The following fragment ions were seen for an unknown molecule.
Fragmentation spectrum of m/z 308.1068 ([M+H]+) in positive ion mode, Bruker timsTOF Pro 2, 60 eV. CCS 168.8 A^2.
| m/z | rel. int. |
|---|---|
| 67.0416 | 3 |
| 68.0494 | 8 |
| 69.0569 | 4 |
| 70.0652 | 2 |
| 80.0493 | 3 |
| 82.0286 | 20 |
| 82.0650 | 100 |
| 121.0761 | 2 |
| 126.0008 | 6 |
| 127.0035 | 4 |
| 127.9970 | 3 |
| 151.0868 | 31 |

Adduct [M+H]+ -> M = 308.1068 - 1.0073 = 307.0995 Da
Mass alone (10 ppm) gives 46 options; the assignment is C14H17N3O3S, error +1.5 ppm, RDBE 8.
Major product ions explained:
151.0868 C8H11N2O+, loss of C6H7NO2S
126.0008 C5H4NOS+, loss of C9H14N2O2
82.0650 C5H8N+, loss of C9H10N2O3S
82.0286 C4H4NO+, loss of C10H14N2O2S
80.0493 C5H6N+, loss of C9H12N2O3S
69.0569 C4H7N+, loss of C10H11N2O3S
68.0494 C4H6N+, loss of C10H12N2O3S
67.0416 C4H5N+, loss of C10H13N2O3S
Cleaved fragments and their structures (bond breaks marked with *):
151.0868 *C1CCCN1Cc1ccon1
82.0650 *CN1CCCC1*
82.0286 *Cc1ccon1
80.0493 *CN1CCCC1*
Note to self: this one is CCOC(=O)c1csc(C2CCCN2Cc2ccon2)n1, C14H17N3O3S.
